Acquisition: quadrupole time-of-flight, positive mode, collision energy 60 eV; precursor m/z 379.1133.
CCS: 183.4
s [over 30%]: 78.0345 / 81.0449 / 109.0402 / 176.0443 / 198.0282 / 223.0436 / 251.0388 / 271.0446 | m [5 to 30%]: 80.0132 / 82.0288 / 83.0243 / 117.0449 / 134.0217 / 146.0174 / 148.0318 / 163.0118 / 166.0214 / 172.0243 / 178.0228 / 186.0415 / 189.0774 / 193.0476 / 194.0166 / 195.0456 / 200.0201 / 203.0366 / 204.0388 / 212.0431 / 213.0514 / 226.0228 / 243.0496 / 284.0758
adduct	[M+H]+
formula	C16H13F3N6O2
smiles	FC(F)(F)c1c(C(=O)N(C)c2ccccn2)cnn1-c1ccc(OC)nn1
